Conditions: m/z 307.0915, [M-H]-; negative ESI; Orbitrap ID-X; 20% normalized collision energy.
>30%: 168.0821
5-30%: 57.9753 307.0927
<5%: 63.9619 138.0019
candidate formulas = C13H19F2O4P (-0.4 ppm), C12H15F3N2O4 (+1.2 ppm), C18H16N2OS (+1.4 ppm), C10H20F3O5P (-4.1 ppm), C11H20ClF3O4 (-4.7 ppm); 28 CHNOPSFCl formulas within 5 ppm
formula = C18H16N2OS
smiles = S=C(NCc1ccco1)Nc1ccc(-c2ccccc2)cc1
